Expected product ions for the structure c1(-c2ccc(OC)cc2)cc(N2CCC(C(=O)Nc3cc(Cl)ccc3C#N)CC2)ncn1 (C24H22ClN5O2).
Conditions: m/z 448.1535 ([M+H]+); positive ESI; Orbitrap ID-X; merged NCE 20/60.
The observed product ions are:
peak 448.153 100 "C24H23ClN5O2+"; peak 214.098 86 "C12H12N3O+"; peak 268.145 27 "C16H18N3O+"; peak 240.113 23 "C14H14N3O+"; peak 198.103 13 "C12H12N3+"; peak 253.121 10; peak 215.105 9; peak 202.098 9 "C11H12N3O+".
